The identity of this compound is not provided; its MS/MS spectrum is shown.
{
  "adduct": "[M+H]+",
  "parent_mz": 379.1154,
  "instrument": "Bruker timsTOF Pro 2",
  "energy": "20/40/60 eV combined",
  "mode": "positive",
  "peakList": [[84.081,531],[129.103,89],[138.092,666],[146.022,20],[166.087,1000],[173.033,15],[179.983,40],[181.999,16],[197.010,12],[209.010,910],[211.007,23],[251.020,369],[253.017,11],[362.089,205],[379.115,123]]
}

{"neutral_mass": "378.1070", "precursor_ion": "C15H19ClF3N4O2+", "fragments": "362.089 C15H16ClF3N3O2+; 251.020 C9H7ClF3N2O+; 166.087 C9H12NO2+; 129.103 C6H13N2O+; 84.081 C5H10N+", "formula": "C15H18ClF3N4O2", "rdbe": "7", "groups": "amide, pyridine, piperidine, trifluoromethyl, aryl chloride", "smiles": "C(CC(=O)N1CCCCC1C(N)=O)Nc1ncc(C(F)(F)F)cc1Cl", "name": "1-(3-{[3-chloro-5-(trifluoromethyl)pyridin-2-yl]amino}propanoyl)piperidine-2-carboxamide"}
